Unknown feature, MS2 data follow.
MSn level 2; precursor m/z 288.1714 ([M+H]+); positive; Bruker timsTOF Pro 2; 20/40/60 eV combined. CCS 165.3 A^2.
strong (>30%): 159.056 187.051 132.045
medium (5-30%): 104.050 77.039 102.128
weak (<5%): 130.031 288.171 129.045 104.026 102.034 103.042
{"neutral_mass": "287.1634", "precursor_ion": "C16H22N3O2+", "fragments": "187.051 C10H7N2O2+; 159.056 C9H7N2O+; 77.039 C6H5+", "diagnostic_ions": "77.039 = phenyl", "formula": "C16H21N3O2", "rdbe": "8", "groups": "amide; benzene ring", "smiles": "CC(C)N(C(=O)Cn1ncc2ccccc2c1=O)C(C)C", "name": "2-(1-oxo-1,2-dihydrophthalazin-2-yl)-N,N-bis(propan-2-yl)acetamide"}
